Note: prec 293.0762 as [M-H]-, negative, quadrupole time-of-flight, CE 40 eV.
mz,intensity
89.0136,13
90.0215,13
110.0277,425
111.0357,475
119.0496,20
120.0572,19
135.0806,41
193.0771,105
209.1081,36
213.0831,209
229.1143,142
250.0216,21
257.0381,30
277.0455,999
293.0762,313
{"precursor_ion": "C14H14FN2O2S-", "formula": "C14H15FN2O2S", "rdbe": "8", "groups": "aniline nitrogen; sulfonamide; benzene ring; pyridine; aryl fluoride", "smiles": "c1(NS(=O)(=O)c2cccc(C(C)C)c2)ccncc1F", "name": "N-(3-fluoropyridin-4-yl)-3-(propan-2-yl)benzene-1-sulfonamide"}
